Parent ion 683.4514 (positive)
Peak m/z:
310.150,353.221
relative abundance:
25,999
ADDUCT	[2M+Na]+
FORMULA	C20H30N2O2
PRECURSOR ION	C40H60N4NaO4+
INSTRUMENT	Bruker timsTOF Pro 2
COLLISION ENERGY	60 eV
CCS	271.9
